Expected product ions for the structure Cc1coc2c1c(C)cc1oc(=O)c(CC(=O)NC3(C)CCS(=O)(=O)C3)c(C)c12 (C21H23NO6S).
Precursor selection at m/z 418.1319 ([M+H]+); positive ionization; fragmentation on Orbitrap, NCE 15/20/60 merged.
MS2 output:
- 58.0649 | 167 C3H8N+
- 114.1025 | 349
- 185.0958 | 23 C13H13O+
- 213.0908 | 412 C14H13O2+
- 241.0858 | 878 C15H13O3+
- 269.0808 | 1000 C16H13O4+
- 418.1329 | 35 C21H24NO6S+
